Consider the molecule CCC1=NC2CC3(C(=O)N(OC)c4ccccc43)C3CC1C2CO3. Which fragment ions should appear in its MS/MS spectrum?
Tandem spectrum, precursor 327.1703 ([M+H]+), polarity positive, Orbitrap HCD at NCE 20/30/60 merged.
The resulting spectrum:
        mz     Height
   56.0494          9
   70.0650          9
   71.0728         17
   73.0520          7
   80.0493         11
   85.0884          5
   95.0728         12
   96.0807          5
  108.0807         41
  109.0884          7
  122.0600          5
  183.0682          7
  196.0762          9
  224.1077         16
  225.1029         12
  248.1078         10
  265.1344         20
  268.1576          6
  296.1527        100
  327.1707         37
